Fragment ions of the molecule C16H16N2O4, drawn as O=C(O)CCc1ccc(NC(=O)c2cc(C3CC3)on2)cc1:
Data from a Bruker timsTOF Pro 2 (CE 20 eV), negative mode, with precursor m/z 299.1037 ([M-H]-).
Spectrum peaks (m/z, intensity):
83.051   7 | 108.045   48 | 118.031   5 | 146.059   2 | 190.048   42 | 299.104   100
